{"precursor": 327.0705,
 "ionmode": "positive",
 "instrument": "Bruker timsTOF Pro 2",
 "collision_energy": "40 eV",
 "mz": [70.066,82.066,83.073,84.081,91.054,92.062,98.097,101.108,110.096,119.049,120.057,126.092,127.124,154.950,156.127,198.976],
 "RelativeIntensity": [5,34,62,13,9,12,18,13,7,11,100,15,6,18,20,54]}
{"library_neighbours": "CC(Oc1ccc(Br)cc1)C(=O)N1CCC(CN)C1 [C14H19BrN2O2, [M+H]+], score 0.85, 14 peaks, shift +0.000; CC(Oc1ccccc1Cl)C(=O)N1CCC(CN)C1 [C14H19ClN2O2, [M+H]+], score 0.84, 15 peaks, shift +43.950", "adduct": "[M+H]+", "formula": "C14H19BrN2O2", "smiles": "CC(Oc1cccc(Br)c1)C(=O)N1CCC(CN)C1"}
